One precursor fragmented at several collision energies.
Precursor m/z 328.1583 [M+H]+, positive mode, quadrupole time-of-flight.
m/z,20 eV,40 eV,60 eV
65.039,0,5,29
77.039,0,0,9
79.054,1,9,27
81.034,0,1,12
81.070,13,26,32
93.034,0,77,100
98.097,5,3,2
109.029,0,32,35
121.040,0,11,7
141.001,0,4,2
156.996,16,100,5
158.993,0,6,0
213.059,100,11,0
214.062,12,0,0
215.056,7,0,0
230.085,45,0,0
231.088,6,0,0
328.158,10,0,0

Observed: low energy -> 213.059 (C10H13O3S+) base peak; high energy -> 93.034 (C6H5O+) base peak.
Question: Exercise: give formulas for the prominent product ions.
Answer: 230.085 C10H16NO3S+, 213.059 C10H13O3S+, 156.996 C6H5O3S+, 93.034 C6H5O+, 81.070 C6H9+, 81.034 C5H5O+, 79.054 C6H7+, 65.039 C5H5+
Question: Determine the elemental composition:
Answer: C16H25NO4S
Question: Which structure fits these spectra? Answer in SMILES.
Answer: CC(C)COc1ccc(S(=O)(=O)NC2CCC(CO)C2)cc1
